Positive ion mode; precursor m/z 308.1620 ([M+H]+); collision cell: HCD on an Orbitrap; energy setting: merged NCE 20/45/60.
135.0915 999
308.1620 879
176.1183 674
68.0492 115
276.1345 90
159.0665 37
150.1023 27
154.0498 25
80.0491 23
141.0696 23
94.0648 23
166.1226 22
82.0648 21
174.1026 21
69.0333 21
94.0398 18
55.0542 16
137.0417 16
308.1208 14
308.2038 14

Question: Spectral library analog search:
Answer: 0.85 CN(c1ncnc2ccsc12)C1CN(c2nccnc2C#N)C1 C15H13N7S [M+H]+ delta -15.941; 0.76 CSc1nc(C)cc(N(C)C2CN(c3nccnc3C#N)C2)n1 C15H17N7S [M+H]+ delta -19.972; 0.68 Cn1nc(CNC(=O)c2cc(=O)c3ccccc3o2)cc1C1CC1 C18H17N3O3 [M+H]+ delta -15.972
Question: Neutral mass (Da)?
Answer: 307.1545
Question: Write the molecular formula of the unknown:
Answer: C16H17N7
Question: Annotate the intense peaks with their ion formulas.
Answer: 176.1183 C10H14N3+; 159.0665 C8H7N4+; 68.0492 C4H6N+
Question: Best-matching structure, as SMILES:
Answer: C1CC1c1nccc(N(C)C2CN(c3nccnc3C#N)C2)n1
